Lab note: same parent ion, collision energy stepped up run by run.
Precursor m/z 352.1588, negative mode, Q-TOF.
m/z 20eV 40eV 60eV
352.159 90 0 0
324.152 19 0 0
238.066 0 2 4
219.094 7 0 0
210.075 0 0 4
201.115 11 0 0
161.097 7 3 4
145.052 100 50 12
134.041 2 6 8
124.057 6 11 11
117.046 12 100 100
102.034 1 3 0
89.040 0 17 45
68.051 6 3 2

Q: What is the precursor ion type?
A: [M-H]-
Q: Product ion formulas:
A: 201.115 C11H13N4-; 145.052 C7H5N4-; 124.057 C7H7FN-
Q: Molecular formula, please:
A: C19H20FN5O
Q: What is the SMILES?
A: C(C(=O)Nc1cc(F)ccc1C)(C(C)C)n1nnc(-c2ccccc2)n1
